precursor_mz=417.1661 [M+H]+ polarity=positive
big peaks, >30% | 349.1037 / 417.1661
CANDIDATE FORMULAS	C22H20N6O3 (-2.1 ppm), C23H29O3PS (+3.2 ppm), C16H33ClN2O4S2 (+4.3 ppm), C17H29ClF3N2O2P (-4.6 ppm), C14H21FN8O6 (+4.8 ppm); 84 CHNOPSFCl formulas within 5 ppm
FORMULA	C22H20N6O3
FRAGMENTS	349.1037 C17H13N6O3+
GROUPS	lactam, benzene ring
SMILES	O=C1COc2ccccc2N1Cc1nc(-c2ccc3c(c2)nnn3C2CCCC2)no1
INSTRUMENT	Orbitrap ID-X
COLLISION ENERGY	NCE 20
